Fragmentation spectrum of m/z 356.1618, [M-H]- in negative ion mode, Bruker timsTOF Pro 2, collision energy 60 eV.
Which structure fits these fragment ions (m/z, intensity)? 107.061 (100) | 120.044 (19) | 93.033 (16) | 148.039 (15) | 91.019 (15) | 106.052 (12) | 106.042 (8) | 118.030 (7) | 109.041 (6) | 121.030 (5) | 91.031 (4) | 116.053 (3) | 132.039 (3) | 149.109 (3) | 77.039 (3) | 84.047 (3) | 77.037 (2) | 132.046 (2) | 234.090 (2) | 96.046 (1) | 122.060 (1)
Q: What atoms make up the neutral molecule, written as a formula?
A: C19H23N3O4
Q: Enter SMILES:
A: CC(C)n1nccc1C1OCCC1C(=O)NCc1ccc2c(c1)OCO2
